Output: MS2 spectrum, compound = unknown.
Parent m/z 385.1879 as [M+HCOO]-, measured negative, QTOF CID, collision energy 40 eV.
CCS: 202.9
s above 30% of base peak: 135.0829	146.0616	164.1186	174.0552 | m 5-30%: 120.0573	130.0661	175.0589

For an [M+HCOO]- ion, the uncharged species has mass 385.1879 - 44.9982 = 340.1897 Da.
35 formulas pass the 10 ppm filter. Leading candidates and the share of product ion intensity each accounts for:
C19H24N4O2 -0.7 ppm, 100%
C12H24N10S -2.7 ppm, 100%
C17H23F3N4 +6.5 ppm, 100%
C15H20N10 +7.2 ppm, 100%
Same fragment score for C19H24N4O2 and C15H20N10; reported formula C19H24N4O2 (error -0.7 ppm, RDBE 10).
Annotated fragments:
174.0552 C10H8NO2-, loss of C10H17N3O2
164.1186 C9H14N3-, loss of C11H11NO4
146.0616 C9H8NO-, loss of C11H17N3O3
135.0829 C9H11O-, loss of C11H14N4O3
130.0661 C9H8N-, loss of C11H17N3O4
120.0573 C6H6N3-, loss of C14H19NO4
Parts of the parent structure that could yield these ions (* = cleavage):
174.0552 *C(=O)NC1c2ccccc2CC1O
164.1186 *Nc1ccc(N(CC)CC)nc1
146.0616 *NC1c2ccccc2CC1O
135.0829 *C1c2ccccc2CC1O
The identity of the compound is CCN(CC)c1ccc(NC(=O)NC2c3ccccc3CC2O)cn1, formula C19H24N4O2.
Exact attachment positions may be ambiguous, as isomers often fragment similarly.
